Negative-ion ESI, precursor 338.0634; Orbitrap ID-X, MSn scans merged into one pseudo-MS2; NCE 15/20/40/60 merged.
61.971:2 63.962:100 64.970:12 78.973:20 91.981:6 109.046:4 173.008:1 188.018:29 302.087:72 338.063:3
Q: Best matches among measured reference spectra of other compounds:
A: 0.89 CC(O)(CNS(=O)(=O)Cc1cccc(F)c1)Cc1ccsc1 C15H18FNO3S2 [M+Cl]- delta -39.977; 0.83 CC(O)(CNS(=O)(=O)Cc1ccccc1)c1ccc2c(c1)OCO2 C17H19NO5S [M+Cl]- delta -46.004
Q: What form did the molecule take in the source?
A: [M+Cl]-
Q: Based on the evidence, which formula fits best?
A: C13H18FNO4S
Q: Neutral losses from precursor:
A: ClH (hydrogen chloride) to 302.087
Q: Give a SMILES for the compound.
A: O=S(=O)(Cc1cccc(F)c1)NCC1(O)CCOCC1
